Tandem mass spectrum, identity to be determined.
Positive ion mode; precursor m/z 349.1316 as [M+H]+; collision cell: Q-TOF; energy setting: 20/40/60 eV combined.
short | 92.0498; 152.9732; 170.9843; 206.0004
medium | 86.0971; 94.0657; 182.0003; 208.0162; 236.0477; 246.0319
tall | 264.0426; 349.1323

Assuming [M+H]+, what neutral mass results? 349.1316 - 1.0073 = 348.1243 Da.
Taking C14H19F3N4OS from the 88 candidates at 10 ppm (+3.3 ppm error, RDBE 6).
Fragment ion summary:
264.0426 C9H9F3N3OS+, loss of piperidine (C5H11N)
246.0319 C9H7F3N3S+, loss of C5H13NO
208.0162 C6H5F3N3S+, loss of C8H15NO
182.0003 C4H3F3N3S+, loss of C10H17NO
94.0657 C6H8N+, loss of C8H12F3N3OS
These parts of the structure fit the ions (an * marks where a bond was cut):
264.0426 *C(=O)C1CCN(c2nnc(C(F)(F)F)s2)CC1
Confirmed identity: 4-(piperidine-1-carbonyl)-1-[5-(trifluoromethyl)-1,3,4-thiadiazol-2-yl]piperidine, C14H19F3N4OS, O=C(C1CCN(c2nnc(C(F)(F)F)s2)CC1)N1CCCCC1
